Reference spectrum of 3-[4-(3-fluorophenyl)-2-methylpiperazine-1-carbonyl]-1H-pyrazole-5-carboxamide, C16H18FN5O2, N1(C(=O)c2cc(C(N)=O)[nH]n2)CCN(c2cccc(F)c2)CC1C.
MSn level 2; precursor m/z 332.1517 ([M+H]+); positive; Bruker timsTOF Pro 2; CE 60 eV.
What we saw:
- above 30% of base peak: 108.046, 121.004 [C5HN2O2+], 92.998, 80.050 [C5H6N+], 136.056 [C8H7FN+]
- 5-30%: 65.002 [C4HO+], 164.046 [C7H6N3O2+], 158.042 [C10H5FN+]
CCS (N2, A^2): 182.7
